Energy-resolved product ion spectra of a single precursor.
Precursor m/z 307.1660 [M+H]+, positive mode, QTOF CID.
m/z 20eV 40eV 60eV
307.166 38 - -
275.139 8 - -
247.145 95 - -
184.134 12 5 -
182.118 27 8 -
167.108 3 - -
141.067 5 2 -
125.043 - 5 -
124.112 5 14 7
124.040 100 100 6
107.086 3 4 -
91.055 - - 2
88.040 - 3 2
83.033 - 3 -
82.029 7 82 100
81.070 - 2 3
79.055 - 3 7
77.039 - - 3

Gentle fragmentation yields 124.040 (C6H6NO2+) as the main ion, while stronger fragmentation makes 82.029 (C4H4NO+) the main ion.
{"formula": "C16H22N2O4", "smiles": "COC(=O)C1CC2CCCCC2N1C(=O)c1c(C)noc1C"}
